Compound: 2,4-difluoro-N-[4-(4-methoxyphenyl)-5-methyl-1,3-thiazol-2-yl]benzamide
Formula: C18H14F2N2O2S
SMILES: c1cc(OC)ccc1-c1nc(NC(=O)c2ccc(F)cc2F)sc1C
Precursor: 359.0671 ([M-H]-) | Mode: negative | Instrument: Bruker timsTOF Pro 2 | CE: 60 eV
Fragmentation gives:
73.0077 0.158
93.0146 1.000
113.0209 0.799
133.0209 0.265
161.0159 0.103
181.0219 0.638
